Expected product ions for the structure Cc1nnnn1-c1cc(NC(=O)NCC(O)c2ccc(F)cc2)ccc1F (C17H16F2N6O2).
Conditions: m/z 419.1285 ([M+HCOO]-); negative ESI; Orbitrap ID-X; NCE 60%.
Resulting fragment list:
m/z 41.9981: 999, m/z 95.0299: 156, m/z 117.0455: 40, m/z 139.0197: 71, m/z 143.0485: 41, m/z 144.0563: 266, m/z 149.0390: 35, m/z 152.0513: 294, m/z 163.0548: 36, m/z 164.0626: 60, m/z 180.0462: 36, m/z 192.0688: 165
